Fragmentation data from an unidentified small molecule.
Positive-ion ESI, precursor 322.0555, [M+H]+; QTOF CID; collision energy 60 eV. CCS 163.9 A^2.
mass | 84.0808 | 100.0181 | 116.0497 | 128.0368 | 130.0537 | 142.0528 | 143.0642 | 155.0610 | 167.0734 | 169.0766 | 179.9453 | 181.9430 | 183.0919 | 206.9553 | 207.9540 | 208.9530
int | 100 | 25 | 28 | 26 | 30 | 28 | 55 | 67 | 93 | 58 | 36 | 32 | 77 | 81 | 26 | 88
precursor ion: C14H17BrN3O+
fragments: 206.9553 C8H4BrN2+; 167.0734 C12H9N+; 84.0808 C5H10N+
diagnostic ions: 84.0808 = tetrahydropyridinium (piperidine type)
formula: C14H16BrN3O
rdbe: 8
groups: amide, aniline nitrogen, nitrile, benzene ring, piperidine, aryl bromide
name: N-[1-(4-bromo-2-cyanophenyl)piperidin-3-yl]acetamide
smiles: CC(=O)NC1CCCN(c2ccc(Br)cc2C#N)C1
